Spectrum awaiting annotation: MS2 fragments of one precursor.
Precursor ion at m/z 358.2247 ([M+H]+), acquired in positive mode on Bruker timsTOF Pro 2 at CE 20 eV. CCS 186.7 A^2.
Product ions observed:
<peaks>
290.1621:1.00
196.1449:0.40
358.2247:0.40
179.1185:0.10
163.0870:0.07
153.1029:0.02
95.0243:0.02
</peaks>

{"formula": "C19H27N5O2", "smiles": "CCc1nnc(C2CCCN(C(=O)c3ccnn3C3CCCC3)C2C)o1"}
